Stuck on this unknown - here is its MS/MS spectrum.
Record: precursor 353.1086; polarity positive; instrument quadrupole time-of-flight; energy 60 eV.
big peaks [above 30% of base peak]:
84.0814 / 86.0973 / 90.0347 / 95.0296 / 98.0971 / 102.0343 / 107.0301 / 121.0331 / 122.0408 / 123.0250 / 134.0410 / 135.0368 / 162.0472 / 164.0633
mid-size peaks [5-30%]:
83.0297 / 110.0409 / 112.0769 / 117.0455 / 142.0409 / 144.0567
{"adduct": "[M+H]+", "neutral_mass": "352.1005", "precursor_ion": "C15H18FN4O3S+", "fragments": "164.0633 C8H7FN3+, 162.0472 C8H5FN3+, 95.0296 C6H4F+, 86.0973 C5H12N+, 84.0814 C5H10N+", "diagnostic_ions": "84.0814 = tetrahydropyridinium (piperidine type)", "formula": "C15H17FN4O3S", "rdbe": "9", "groups": "amide; benzene ring; piperidine; aryl fluoride", "smiles": "O=C(CS(=O)(=O)c1nnc(-c2ccccc2F)[nH]1)N1CCCCC1", "name": "2-{[5-(2-fluorophenyl)-4H-1,2,4-triazol-3-yl]sulfonyl}-1-(piperidin-1-yl)ethan-1-one"}
